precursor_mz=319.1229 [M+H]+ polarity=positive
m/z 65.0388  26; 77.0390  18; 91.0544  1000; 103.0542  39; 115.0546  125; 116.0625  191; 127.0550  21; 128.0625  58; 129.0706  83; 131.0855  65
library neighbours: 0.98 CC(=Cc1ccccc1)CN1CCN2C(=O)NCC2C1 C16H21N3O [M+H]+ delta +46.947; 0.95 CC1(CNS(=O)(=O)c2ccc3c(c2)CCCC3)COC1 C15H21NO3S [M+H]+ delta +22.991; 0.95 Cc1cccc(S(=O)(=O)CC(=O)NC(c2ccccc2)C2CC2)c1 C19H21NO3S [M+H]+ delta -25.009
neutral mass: 318.1150
candidate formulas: C12H19FN4O3S (-1.8 ppm), C15H18N4O2S (+1.8 ppm), C7H14F4N8O2 (-6.2 ppm), C8H18F3N6O2P (-7.8 ppm); 58 CHNOPSFCl formulas within 10 ppm
formula: C15H18N4O2S
diagnostic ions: 91.0544 = benzyl/tropylium
smiles: CS(=O)c1nncn1CC(=O)NC(c1ccccc1)C1CC1
instrument: Bruker timsTOF Pro 2
collision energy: 60 eV
ccs: 171.6
